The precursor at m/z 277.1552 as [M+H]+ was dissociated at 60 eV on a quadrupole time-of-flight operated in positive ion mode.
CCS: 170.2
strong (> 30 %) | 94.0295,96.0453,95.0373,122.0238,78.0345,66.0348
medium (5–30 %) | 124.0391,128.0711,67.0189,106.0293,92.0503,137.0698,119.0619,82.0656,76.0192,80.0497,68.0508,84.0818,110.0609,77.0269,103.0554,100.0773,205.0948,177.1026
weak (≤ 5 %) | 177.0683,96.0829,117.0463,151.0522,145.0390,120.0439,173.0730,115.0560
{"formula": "C15H20N2O3", "smiles": "O=C(c1ccnc(OC2CCC2)c1)N1CCC(CO)C1", "name": "[1-(2-cyclobutoxypyridine-4-carbonyl)pyrrolidin-3-yl]methanol"}
